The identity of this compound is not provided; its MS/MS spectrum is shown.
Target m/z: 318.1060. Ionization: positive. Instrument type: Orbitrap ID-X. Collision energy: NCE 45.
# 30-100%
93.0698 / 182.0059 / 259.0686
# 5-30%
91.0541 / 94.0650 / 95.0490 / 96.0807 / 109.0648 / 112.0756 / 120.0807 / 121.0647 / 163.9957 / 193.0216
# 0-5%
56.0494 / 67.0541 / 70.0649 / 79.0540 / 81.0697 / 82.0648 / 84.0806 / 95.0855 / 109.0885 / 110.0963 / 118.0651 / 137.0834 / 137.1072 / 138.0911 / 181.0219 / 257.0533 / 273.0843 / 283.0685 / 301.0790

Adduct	[M+H]+
Formula	C13H14F3N3O3
Smiles	O=C1CCC2CN(C(=O)c3coc(C(F)(F)F)n3)CCC2N1
